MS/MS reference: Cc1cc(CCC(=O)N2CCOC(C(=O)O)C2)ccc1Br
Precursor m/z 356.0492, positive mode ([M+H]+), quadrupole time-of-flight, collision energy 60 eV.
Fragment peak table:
> 30 % | 104.0626 [C8H8+] / 182.9806 [C8H8Br+]
5–30 % | 86.0604 [C4H8NO+] / 91.0545 [C7H7+] / 103.0547 [C8H7+] / 117.0705 [C9H9+] / 118.0780 [C9H10+] / 196.9964 [C9H10Br+]
CCS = 172.6
